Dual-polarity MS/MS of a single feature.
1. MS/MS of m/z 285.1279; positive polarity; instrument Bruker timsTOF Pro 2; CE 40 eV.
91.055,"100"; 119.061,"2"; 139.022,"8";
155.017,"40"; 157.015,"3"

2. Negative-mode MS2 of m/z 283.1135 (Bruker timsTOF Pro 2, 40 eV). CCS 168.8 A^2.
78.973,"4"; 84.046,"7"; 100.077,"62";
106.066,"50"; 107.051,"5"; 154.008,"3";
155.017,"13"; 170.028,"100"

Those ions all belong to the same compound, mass 284.1206 from 285.1279 as [M+H]+, 284.1208 from 283.1135 as [M-H]-.
1. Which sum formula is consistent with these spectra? C13H20N2O3S
2. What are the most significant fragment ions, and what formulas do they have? from the [M+H]+ precursor, 155.017 C7H7O2S+; 139.022 C7H7OS+; 91.055 C7H7+
3. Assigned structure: Cc1ccc(S(=O)(=O)NCCC(=O)NC(C)C)cc1
4. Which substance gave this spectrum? 3-(4-methylbenzenesulfonamido)-N-(propan-2-yl)propanamide
